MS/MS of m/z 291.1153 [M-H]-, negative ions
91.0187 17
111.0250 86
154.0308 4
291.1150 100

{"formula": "C15H17FN2O3", "fragments": "154.0308 C7H5FNO2-; 111.0250 C6H4FO-; 91.0187 C6H3O-", "smiles": "Cc1noc(C)c1CCCNC(=O)c1c(O)cccc1F", "instrument": "Bruker timsTOF Pro 2", "collision_energy": "stepped 20/40/60 eV", "ccs": "167.7"}
